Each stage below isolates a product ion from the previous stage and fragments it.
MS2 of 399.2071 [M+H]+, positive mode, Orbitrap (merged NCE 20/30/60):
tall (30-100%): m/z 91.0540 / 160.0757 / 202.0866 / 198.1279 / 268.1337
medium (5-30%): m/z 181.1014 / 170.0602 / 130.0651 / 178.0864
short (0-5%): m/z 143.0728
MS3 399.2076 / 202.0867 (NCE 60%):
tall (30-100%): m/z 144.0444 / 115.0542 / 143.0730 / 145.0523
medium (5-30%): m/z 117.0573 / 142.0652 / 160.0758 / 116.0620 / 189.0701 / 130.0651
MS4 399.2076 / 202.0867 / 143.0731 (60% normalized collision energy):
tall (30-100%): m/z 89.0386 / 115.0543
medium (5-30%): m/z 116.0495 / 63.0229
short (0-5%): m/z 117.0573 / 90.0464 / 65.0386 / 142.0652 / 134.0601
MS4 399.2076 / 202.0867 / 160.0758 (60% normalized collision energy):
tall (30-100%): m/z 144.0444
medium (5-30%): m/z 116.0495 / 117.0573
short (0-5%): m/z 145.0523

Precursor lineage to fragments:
C26H27N2O2+, minus C14H15N gives C12H12NO2+, minus C2H3O2 gives C10H9N+
C26H27N2O2+, minus C14H15N gives C12H12NO2+, minus C2H2O gives C10H10NO+
1. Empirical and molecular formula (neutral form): C26H26N2O2
2. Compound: TRPM8 antagonist 2
3. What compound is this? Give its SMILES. COC(=O)C(Cc1c[nH]c2ccccc12)N(Cc1ccccc1)Cc1ccccc1
